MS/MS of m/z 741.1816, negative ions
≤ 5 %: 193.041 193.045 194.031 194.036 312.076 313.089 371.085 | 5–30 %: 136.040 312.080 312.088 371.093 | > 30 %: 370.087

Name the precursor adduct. [2M-H]-. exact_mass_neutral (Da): 371.0940. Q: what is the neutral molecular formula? C18H17N3O4S. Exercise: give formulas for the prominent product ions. 136.040 C7H6NO2-. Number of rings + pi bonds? 12. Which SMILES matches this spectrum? Cc1cc(-c2csc(NC(=O)COc3ccc(C(N)=O)cc3)n2)c(C)o1. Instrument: Bruker timsTOF Pro 2. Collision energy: 20/40/60 eV combined. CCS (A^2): 258.1.
